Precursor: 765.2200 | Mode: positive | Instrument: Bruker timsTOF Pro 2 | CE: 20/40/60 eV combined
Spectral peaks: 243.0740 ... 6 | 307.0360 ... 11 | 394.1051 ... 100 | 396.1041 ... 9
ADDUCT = [2M+Na]+
FORMULA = C15H21N3O6S
GROUPS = aniline nitrogen; sulfonamide; carbamate; benzene ring; morpholine
SMILES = O(C(=O)N1CCOCC1)c1cccc(NS(=O)(=O)N2CCOCC2)c1
